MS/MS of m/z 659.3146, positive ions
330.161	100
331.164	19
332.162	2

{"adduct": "[2M+H]+", "formula": "C18H20FN3O2", "fragments": "330.161 C18H21FN3O2+", "instrument": "Bruker timsTOF Pro 2", "collision_energy": "20 eV"}
